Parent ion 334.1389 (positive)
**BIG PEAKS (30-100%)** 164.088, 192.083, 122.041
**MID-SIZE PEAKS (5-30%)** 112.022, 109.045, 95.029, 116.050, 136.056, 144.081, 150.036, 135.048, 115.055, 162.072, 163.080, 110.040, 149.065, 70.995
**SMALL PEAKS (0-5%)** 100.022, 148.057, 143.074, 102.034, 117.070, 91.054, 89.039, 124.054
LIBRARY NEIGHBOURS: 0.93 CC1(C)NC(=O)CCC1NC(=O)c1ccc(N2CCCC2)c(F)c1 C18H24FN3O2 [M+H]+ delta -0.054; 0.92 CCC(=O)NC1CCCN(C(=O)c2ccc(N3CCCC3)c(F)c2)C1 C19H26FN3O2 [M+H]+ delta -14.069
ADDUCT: [M+H]+
CANDIDATE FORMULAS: C17H20FN3OS (+1.5 ppm), C14H21F2N3O2S (-1.9 ppm), C16H25ClFNOS (-4.0 ppm); 52 CHNOPSFCl formulas within 10 ppm
FORMULA: C17H20FN3OS
FRAGMENTS: 192.083 C11H11FNO+; 164.088 C10H11FN+; 122.041 C7H5FN+
DIAGNOSTIC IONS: 109.045 = fluorobenzyl
SMILES: Cc1ncc(CN(C)C(=O)c2ccc(N3CCCC3)c(F)c2)s1
NAME: 3-fluoro-N-methyl-N-[(2-methyl-1,3-thiazol-5-yl)methyl]-4-(pyrrolidin-1-yl)benzamide
INSTRUMENT: Bruker timsTOF Pro 2
COLLISION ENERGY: 60 eV
CCS: 186.6
